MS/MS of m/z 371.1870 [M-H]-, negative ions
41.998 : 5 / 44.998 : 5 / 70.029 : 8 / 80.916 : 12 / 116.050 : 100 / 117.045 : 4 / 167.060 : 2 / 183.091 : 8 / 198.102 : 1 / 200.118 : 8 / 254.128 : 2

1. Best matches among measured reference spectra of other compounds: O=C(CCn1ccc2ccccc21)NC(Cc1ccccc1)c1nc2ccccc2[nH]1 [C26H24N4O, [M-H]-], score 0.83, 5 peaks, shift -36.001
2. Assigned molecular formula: C23H24N4O
3. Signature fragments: 41.998 = cyanate
4. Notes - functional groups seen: amide, benzene ring, indole, piperidine, imidazole
5. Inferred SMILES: O=C(CCn1ccc2ccccc21)N1CCCCC1c1nc2ccccc2[nH]1
6. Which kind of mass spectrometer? Orbitrap ID-X
7. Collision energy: 60% (normalized)
